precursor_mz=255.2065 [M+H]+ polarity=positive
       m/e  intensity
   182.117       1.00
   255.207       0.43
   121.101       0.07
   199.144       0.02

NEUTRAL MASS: 254.1994
FORMULA: C14H26N2O2
SMILES: CC(C)(C)OC(=O)NCC12CCC(N)(CC1)CC2
INSTRUMENT: Orbitrap ID-X
COLLISION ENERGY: 20% (normalized)
